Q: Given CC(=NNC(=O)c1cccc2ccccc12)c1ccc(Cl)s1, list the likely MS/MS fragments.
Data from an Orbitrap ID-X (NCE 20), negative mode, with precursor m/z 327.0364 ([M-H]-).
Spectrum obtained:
- >30%: 263.0645 [C16H11N2S-] 291.0597 [C17H11N2OS-] 327.0365 [C17H12ClN2OS-]
- 5-30%: 116.9565 [C4H2ClS-]
